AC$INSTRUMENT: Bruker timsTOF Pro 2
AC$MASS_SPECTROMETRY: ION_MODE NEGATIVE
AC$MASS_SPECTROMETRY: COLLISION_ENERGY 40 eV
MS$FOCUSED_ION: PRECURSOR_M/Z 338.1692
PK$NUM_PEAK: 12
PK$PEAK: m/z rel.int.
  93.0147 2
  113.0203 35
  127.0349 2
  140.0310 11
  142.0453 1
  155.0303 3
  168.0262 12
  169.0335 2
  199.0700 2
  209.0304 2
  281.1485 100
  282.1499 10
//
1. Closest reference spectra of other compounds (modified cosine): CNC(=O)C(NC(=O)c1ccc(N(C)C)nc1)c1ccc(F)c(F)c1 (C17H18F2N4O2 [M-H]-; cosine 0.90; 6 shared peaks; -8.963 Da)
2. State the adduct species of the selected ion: [M-H]-
3. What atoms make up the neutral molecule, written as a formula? C17H23F2N3O2
4. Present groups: amide, tertiary amine, benzene ring, piperidine, aryl fluoride
5. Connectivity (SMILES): c1cc(F)c(F)cc1C(NC(=O)CN1CCC(C)CC1)C(=O)NC
